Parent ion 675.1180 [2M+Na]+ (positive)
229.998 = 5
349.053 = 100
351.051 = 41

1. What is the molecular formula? C15H13ClF2N2O2
2. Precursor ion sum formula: C30H26Cl2F4N4NaO4+
3. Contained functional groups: amide; alcohol; benzene ring; pyridine; pyrrolidine; aryl chloride
4. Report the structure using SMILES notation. O=C(c1ccc2ccc(Cl)cc2n1)N1CC(F)(F)CC1CO
5. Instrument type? Bruker timsTOF Pro 2
6. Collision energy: stepped 20/40/60 eV
7. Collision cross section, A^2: 241.6
